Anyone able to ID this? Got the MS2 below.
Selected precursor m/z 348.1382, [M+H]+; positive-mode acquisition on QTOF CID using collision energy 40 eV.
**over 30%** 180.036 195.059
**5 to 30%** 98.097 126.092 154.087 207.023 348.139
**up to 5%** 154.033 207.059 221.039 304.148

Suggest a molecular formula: C17H21N3O3S
What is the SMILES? COc1cc2nc(C)sc2cc1NC(=O)CN1CCCCCC1=O
